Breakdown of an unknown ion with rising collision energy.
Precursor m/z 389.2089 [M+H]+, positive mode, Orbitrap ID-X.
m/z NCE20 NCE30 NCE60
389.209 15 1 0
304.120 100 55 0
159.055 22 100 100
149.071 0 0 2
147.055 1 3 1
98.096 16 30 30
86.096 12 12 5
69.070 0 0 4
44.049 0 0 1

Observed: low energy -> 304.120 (C17H14N5O+) base peak; high energy -> 159.055 (C9H7N2O+) base peak.
- Major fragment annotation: 304.120 C17H14N5O+; 159.055 C9H7N2O+; 98.096 C6H12N+; 86.096 C5H12N+
- Formula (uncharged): C22H24N6O
- Class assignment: Organoheterocyclic compounds > Benzimidazoles
- Deduced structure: CC1CCCN1Cc1nc2ccc(NC(=O)c3ccc4c(cnn4C)c3)cc2[nH]1
